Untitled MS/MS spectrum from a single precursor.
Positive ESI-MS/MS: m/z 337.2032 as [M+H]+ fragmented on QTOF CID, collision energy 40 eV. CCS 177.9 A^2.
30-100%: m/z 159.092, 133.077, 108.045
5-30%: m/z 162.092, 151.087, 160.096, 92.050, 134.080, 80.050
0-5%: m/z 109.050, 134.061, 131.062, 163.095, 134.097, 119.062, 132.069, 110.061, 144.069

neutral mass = 336.1950
precursor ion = C20H25N4O+
fragments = 162.092 C10H12NO+; 159.092 C10H11N2+; 151.087 C8H11N2O+; 134.061 C8H8NO+; 133.077 C8H9N2+; 108.045 C6H6NO+; 92.050 C6H6N+; 80.050 C5H6N+
formula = C20H24N4O
rdbe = 11
groups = secondary amine, benzene ring, pyridine, imidazole
smiles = CC(NCc1ccc(OCC2CC2)nc1)c1nc2ccccc2n1C
